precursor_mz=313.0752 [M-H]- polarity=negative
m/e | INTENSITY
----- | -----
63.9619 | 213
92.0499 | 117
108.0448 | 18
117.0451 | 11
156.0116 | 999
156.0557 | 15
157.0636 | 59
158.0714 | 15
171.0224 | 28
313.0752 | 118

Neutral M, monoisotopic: 314.0837
Which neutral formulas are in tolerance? C17H15ClN2O2 (+0.9 ppm), C10H15ClN8S (-1.3 ppm), C13H13F3N4S (+3.7 ppm), C15H14N4O2S (-4.0 ppm), C16H20Cl2O2 (-5.0 ppm); 32 CHNOPSFCl formulas within 5 ppm
Determine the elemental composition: C15H14N4O2S
Exercise: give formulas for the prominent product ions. 92.0499 C6H6N-, 63.9619 O2S-
Unsaturation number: 11
Write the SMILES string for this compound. Nc1ccc(S(=O)(=O)Nc2ccnn2-c2ccccc2)cc1
Exam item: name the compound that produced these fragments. sulfaphenazole
MS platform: Orbitrap ID-X
CE: NCE 45%
